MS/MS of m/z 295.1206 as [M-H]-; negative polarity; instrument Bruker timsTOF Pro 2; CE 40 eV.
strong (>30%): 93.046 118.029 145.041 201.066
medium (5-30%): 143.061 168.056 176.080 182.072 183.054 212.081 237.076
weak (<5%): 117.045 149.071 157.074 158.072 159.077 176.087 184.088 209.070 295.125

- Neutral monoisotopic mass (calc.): 296.1273
- Formula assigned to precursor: C16H15N4O2-
- Assign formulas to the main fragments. 201.066 C11H9N2O2-, 145.041 C8H5N2O-, 93.046 C5H5N2-
- What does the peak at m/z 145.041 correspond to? C8H5N2O-
- Which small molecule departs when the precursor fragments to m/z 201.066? C5H6N2
- what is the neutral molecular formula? C16H16N4O2
- Determine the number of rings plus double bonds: 11
- Substructures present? amide, benzene ring
- SMILES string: Cc1cnc(C(=O)Nc2ccccc2C(=O)NC2CC2)cn1
